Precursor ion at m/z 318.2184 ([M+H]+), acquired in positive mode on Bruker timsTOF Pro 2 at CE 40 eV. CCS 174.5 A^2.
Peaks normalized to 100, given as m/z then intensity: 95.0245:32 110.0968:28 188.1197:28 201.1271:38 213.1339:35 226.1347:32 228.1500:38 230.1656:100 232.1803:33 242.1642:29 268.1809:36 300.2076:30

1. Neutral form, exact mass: 317.2103
2. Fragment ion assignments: 300.2076 C18H26N3O+; 268.1809 C17H22N3+; 242.1642 C15H20N3+; 232.1803 C14H22N3+; 230.1656 C14H20N3+; 228.1500 C14H18N3+; 226.1347 C14H16N3+; 188.1197 C11H14N3+
3. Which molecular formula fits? C18H27N3O2
4. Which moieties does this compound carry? amide; methoxy; aniline nitrogen; benzene ring; pyrrolidine
5. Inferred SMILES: COC(C)C(=O)Nc1c(N2CCCC2)cccc1N1CCCC1
